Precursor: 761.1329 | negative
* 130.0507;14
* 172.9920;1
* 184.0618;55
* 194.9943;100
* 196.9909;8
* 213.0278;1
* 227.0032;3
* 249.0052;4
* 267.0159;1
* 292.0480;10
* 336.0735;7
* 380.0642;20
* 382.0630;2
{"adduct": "[2M-H]-", "formula": "C14H15ClF3N3O4", "precursor_ion": "C28H29Cl2F6N6O8-", "fragments": "194.9943 C6H3ClF3N2-; 184.0618 C8H10NO4-; 130.0507 C5H8NO3-", "smiles": "O=C(O)C1CN(C(=O)CCNc2ncc(C(F)(F)F)cc2Cl)CCO1", "instrument": "Bruker timsTOF Pro 2", "collision_energy": "60 eV", "ccs": "255.7"}
